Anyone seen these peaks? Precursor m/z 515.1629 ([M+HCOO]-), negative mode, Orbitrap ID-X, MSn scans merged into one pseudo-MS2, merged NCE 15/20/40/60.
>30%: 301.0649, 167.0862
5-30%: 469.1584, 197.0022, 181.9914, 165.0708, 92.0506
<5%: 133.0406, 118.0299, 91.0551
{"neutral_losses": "CH2O2 (formic acid from the adduct) to 469.1584", "formula": "C28H26N2O3S", "smiles": "O=C(Nc1ccc(S(=O)(=O)NCCc2ccccc2)cc1)C(c1ccccc1)c1ccccc1", "name": "2,2-diphenyl-N-(4-{[(2-phenylethyl)amino]sulfonyl}phenyl)acetamide"}
